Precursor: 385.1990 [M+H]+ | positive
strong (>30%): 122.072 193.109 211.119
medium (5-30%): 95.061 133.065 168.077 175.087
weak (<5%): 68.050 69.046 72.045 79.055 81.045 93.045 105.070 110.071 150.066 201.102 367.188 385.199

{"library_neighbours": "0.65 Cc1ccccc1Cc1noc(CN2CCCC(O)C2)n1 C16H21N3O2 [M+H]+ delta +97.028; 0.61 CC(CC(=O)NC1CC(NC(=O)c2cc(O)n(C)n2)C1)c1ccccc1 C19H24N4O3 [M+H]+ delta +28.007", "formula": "C19H24N6O3", "fragments": "211.119 C9H15N4O2+, 193.109 C9H13N4O+, 175.087 C10H11N2O+, 168.077 C7H10N3O2+, 122.072 C6H8N3+", "smiles": "C(CO)NC(=O)Cn1cc(NC(C)c2nnc(-c3ccc(C)c(C)c3)o2)cn1", "instrument": "Bruker timsTOF Pro 2", "collision_energy": "20/40/60 eV combined", "ccs": "190.2"}
